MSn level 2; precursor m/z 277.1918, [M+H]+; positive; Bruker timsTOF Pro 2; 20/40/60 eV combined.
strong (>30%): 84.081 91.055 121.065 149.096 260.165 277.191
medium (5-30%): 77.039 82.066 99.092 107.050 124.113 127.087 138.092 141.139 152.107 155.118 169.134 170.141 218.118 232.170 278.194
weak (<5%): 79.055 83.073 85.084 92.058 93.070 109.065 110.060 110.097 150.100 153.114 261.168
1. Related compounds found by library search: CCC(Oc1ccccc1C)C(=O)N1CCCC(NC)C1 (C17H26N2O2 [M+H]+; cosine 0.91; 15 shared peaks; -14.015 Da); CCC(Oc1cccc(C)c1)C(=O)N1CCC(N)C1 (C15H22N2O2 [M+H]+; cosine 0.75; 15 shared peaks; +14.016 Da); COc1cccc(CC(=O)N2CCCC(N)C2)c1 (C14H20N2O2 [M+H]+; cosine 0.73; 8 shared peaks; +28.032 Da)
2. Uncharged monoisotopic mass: 276.1838
3. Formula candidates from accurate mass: C9H24N8S (+0.2 ppm), C13H25FN2O3 (-1.4 ppm), C16H24N2O2 (+2.7 ppm), C9H21FN8O (+8.3 ppm), C13H28N2O2S (-9.5 ppm); 8 CHNOPSFCl formulas within 10 ppm
4. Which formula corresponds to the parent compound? C16H24N2O2
5. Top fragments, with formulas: 149.096 C10H13O+, 91.055 C7H7+, 84.081 C5H10N+
6. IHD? 6
7. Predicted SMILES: CCC(Oc1ccccc1C)C(=O)N1CCCC(N)C1
